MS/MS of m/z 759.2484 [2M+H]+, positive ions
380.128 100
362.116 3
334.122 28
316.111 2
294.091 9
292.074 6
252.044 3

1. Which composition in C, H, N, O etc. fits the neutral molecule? C17H21N3O5S
2. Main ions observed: 380.128 C17H22N3O5S+; 334.122 C16H20N3O3S+; 294.091 C13H16N3O3S+
3. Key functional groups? carboxylic acid; amide; sulfone; benzene ring; pyrazole
4. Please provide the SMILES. CC(C)S(=O)(=O)c1ccc(C(=O)Nc2ccn(C(C)(C)C(=O)O)n2)cc1
5. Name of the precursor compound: 2-methyl-2-{3-[4-(propane-2-sulfonyl)benzamido]-1H-pyrazol-1-yl}propanoic acid
6. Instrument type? Bruker timsTOF Pro 2
7. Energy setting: stepped 20/40/60 eV
8. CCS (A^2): 262.8
